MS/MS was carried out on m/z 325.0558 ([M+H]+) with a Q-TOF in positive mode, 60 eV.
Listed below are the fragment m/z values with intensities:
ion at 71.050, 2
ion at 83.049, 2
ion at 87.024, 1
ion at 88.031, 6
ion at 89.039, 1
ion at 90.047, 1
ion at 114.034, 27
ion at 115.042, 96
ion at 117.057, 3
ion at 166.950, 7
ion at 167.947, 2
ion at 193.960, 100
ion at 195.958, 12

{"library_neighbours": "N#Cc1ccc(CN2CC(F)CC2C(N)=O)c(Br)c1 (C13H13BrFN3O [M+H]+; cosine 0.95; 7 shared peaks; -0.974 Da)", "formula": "C14H17BrN2O2", "fragments": "193.960 C8H5BrN+, 166.950 C7H4Br+, 115.042 C8H5N+, 114.034 C8H4N+", "smiles": "CN(Cc1cc(C#N)ccc1Br)C1(CO)CCOC1"}
